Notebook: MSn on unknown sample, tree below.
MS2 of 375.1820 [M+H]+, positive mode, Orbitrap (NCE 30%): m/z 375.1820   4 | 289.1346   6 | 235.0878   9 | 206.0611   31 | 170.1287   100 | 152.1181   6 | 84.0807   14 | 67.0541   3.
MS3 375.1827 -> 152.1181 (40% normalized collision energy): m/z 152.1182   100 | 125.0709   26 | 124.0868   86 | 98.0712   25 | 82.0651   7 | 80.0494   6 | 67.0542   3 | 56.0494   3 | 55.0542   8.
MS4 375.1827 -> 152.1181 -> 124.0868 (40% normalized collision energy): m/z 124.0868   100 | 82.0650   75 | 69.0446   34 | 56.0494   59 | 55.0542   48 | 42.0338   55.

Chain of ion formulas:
C19H24FN4O3+ -(C11H10FNO3)-> C8H14N3+ -(C2H4)-> C6H10N3+
Q: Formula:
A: C19H23FN4O3
Q: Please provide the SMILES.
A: O=C(C1CCN(c2ccc(F)cc2)C1=O)N1CCC(N2CCNC2=O)CC1
